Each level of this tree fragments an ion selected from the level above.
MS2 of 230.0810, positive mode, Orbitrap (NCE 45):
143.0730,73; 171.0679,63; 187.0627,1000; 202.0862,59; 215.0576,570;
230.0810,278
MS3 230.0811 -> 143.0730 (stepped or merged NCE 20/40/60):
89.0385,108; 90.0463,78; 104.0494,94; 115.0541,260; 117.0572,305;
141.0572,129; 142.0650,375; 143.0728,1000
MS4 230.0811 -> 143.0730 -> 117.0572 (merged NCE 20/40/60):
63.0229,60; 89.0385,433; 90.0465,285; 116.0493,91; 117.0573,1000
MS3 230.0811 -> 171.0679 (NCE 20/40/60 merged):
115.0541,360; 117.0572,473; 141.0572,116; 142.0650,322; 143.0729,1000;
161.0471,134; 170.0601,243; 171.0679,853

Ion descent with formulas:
C13H12NO3+ -(C3H3O3)-> C10H9N+ -(C2H2)-> C8H7N+
C13H12NO3+ -(C2H3O2)-> C11H9NO+
Adduct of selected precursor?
[M+H]+
Formula:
C13H11NO3
SMILES:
COc1ccc(-c2cncc(C(=O)O)c2)cc1
